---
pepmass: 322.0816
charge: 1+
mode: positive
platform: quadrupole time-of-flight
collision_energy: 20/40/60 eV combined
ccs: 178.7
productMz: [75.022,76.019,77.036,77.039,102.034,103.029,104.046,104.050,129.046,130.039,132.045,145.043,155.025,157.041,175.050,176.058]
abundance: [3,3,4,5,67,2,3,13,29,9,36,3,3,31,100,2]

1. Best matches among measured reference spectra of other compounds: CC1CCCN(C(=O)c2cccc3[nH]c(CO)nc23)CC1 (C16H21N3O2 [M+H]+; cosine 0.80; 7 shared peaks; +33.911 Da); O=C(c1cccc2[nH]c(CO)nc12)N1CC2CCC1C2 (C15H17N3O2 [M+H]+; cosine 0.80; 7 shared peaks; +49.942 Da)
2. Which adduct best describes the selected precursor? [M+H]+
3. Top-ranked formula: C17H11N3O4
4. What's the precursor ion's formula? C17H12N3O4+
5. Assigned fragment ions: 175.050 C9H7N2O2+, 157.041 C9H5N2O+, 132.045 C8H6NO+, 129.046 C8H5N2+, 102.034 C7H4N+
6. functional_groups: amide, imide, nitrile, benzene ring
7. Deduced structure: N#Cc1ccc(OCC(=O)Nc2cccc3c2C(=O)NC3=O)cc1
